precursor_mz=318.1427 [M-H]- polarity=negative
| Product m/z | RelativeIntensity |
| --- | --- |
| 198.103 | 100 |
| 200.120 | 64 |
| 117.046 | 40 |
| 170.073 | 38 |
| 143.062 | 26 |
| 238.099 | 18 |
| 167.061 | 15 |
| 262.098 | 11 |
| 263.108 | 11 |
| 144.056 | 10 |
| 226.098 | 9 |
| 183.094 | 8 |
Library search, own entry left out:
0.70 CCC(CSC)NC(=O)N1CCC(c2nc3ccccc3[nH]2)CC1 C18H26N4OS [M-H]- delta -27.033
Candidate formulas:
C17H19F2N3O (+1.1 ppm), C7H20F3N9S (-4.6 ppm), C9H18FN9O3 (-5.3 ppm), C11H22ClN7O2 (-7.4 ppm); 31 CHNOPSFCl formulas within 10 ppm
What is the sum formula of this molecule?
C17H19F2N3O
Which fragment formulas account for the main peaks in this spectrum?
200.120 C12H14N3-, 198.103 C12H12N3-, 117.046 C7H5N2-
Groups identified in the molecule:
amide, benzene ring, piperidine, imidazole
Assigned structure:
CC1C(C(=O)N2CCCCC2c2nc3ccccc3[nH]2)C1(F)F
Instrument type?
Bruker timsTOF Pro 2
Collision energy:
40 eV
CCS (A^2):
175.6
